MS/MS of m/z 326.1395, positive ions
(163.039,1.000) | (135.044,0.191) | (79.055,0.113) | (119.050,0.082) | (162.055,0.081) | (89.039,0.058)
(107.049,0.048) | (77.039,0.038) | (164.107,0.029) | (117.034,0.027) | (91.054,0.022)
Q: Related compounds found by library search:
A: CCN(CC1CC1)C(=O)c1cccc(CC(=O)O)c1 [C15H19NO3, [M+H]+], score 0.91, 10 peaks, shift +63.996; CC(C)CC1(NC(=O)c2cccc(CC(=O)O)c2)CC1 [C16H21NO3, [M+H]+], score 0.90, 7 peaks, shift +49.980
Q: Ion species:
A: [M+H]+
Q: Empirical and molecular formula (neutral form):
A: C19H19NO4
Q: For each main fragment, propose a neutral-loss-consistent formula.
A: 163.039 C9H7O3+, 162.055 C9H8NO2+, 135.044 C8H7O2+, 119.050 C8H7O+, 79.055 C6H7+
Q: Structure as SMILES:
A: c1ccc(CC(=O)O)cc1C(=O)N1CCCc2ccc(OC)cc21
Q: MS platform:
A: Bruker timsTOF Pro 2
Q: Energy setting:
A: 40 eV
Q: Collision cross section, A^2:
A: 174.2
